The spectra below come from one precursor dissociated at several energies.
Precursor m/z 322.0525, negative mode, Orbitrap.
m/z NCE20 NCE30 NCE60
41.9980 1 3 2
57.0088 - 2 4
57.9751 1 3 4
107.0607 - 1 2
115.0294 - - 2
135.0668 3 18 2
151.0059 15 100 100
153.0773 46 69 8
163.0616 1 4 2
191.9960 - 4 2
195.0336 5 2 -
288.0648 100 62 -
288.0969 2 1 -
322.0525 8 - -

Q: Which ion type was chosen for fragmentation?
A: [M-H]-
Q: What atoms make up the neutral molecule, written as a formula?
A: C13H14ClN5OS
Q: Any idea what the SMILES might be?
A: Cc1nn(C)cc1C(=O)NNC(=S)Nc1ccc(Cl)cc1
